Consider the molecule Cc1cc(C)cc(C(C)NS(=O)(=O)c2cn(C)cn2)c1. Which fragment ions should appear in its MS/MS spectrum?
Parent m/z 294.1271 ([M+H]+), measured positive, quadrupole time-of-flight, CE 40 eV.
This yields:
<peaks>
164.0305:6
162.0337:100
145.0068:3 <C4H5N2O2S+>
133.1015:10 <C10H13+>
105.0704:3 <C8H9+>
83.0606:23 <C4H7N2+>
82.0528:11 <C4H6N2+>
81.0450:4 <C4H5N2+>
</peaks>
Collision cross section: 165.6
